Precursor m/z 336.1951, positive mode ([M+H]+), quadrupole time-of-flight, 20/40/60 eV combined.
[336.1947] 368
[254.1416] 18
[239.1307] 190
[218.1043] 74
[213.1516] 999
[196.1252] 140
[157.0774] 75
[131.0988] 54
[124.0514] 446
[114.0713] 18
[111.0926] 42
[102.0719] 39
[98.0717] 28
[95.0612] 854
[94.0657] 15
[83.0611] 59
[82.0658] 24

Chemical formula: C15H22FN7O. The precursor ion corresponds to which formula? C15H23FN7O+. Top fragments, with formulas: 239.1307 C11H16FN4O+, 213.1516 C10H18FN4+, 124.0514 C5H6N3O+. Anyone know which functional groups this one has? tertiary amine, urea, pyrrolidine, imidazole, pyrazole. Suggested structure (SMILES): Cn1ccnc1CN1CC(F)CC1CNC(=O)Nc1ccnn1C.
